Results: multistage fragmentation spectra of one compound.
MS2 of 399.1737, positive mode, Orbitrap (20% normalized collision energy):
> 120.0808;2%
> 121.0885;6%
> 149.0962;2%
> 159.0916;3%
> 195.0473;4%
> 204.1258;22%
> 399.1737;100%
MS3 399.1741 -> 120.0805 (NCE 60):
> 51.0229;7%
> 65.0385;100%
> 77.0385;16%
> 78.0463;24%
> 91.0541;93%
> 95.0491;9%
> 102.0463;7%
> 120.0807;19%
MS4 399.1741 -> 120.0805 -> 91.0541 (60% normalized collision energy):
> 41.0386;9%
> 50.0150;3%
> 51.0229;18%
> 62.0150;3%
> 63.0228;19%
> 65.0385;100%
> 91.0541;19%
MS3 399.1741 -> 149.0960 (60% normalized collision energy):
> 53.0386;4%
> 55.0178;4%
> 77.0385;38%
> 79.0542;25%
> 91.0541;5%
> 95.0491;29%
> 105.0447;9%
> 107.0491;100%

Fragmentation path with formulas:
C22H27N2O3S+ -(C14H17NO3S)-> C8H10N+ -(CH3N)-> C7H7+
1. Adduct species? [M+H]+
2. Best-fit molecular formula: C22H26N2O3S
3. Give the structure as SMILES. Cc1ccc(N2CC(CNS(=O)(=O)c3ccc4c(c3)CCCC4)CC2=O)cc1
